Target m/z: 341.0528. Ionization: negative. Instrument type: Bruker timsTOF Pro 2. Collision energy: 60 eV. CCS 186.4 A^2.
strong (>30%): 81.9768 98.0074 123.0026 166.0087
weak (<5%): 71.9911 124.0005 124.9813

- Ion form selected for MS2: [M-H]-
- Molecular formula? C16H14N4OS2
- Determine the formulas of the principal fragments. 166.0087 C6H4N3OS-, 123.0026 C5H3N2S-, 98.0074 C4H4NS-, 81.9768 C3NS-
- Neutral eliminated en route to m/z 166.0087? C10H9NS
- SMILES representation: Cc1nscc1C(=O)Nc1nnc(C2(c3ccccc3)CC2)s1
